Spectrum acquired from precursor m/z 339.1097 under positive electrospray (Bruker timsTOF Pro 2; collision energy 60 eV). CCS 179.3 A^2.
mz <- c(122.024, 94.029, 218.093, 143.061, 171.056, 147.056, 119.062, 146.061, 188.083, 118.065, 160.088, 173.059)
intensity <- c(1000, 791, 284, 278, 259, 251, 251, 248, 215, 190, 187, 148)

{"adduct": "[M+H]+", "formula": "C17H14N4O4", "fragments": "218.093 C11H12N3O2+; 171.056 C10H7N2O+; 143.061 C9H7N2+; 122.024 C6H4NO2+; 94.029 C5H4NO+", "rdbe": "13", "smiles": "c12ccc(-c3c(NC(=O)c4cccnc4O)n[nH]c3C)cc1OCO2", "name": "N-[4-(1,3-dioxaindan-5-yl)-5-methyl-1H-pyrazol-3-yl]-2-hydroxypyridine-3-carboxamide"}
